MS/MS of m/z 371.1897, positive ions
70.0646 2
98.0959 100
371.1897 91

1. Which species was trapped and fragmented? [M+H]+
2. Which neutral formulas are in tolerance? C10H24F2N10OS (+0.2 ppm), C20H26N4OS (-0.8 ppm), C12H30N6O3S2 (+0.9 ppm), C15H29F2N2O4P (-2.4 ppm); 30 CHNOPSFCl formulas within 5 ppm
3. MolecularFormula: C20H26N4OS
4. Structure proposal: CN1CCC(N2CCN(C(=O)c3ccc(-c4cccs4)nc3)CC2)CC1
5. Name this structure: 1-(1-METHYLPIPERIDIN-4-YL)-4-[6-(THIOPHEN-2-YL)PYRIDINE-3-CARBONYL]PIPERAZINE
6. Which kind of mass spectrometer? Orbitrap ID-X
7. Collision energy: NCE 20%
